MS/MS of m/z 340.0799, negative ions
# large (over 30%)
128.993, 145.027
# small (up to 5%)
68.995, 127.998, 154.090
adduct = [M-H]-
candidate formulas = C16H14F3NO4 (-0.9 ppm), C9H11F4N7O3 (+3.6 ppm), C10H19ClF3NO6 (+5.5 ppm), C10H19N3O8S (-6.2 ppm), C7H19F3N5O3PS (-7.8 ppm); 80 CHNOPSFCl formulas within 10 ppm
formula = C16H14F3NO4
smiles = CCOC(=O)c1ccc(CNC(=O)c2ccccc2C(F)(F)F)o1
instrument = Bruker timsTOF Pro 2
collision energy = 60 eV
ccs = 180.5
